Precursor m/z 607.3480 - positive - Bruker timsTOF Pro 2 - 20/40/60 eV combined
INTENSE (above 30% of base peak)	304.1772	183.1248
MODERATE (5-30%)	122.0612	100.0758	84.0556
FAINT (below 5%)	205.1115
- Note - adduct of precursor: [2M+H]+
- Give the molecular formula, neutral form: C15H21N5O2
- Which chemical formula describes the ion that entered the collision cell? C30H43N10O4+
- SMILES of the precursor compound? n1cn(C)c(C2CC(OC)CN2C(=O)c2[nH]c(C)cc2C)n1
